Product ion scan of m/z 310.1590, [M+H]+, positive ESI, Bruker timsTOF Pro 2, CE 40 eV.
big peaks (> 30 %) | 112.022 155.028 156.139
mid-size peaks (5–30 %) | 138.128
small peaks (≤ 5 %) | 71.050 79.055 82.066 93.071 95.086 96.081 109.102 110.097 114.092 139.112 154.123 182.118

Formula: C15H23N3O2S
Smiles: O=C(NCCc1nccs1)N1CCC(C2CCCO2)CC1
